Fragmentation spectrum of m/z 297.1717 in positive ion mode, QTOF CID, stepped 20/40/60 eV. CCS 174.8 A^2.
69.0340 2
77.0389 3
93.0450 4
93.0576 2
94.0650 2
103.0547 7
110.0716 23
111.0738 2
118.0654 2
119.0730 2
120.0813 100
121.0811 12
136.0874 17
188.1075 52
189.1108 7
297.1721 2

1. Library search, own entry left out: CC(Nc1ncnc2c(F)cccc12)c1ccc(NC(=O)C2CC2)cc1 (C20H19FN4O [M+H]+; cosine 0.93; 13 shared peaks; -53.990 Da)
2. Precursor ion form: [M+H]+
3. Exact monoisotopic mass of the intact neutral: 296.1637
4. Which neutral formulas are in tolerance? C14H29FOS2 (+0.1 ppm), C17H20N4O (+2.4 ppm), C16H25ClN2O (-3.8 ppm), C14H30ClO2P (-9.4 ppm); 21 CHNOPSFCl formulas within 10 ppm
5. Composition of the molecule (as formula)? C17H20N4O
6. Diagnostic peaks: 77.0389 = phenyl
7. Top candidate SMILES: Cc1ccnc(NC(C)c2ccc(NC(=O)C3CC3)cc2)n1
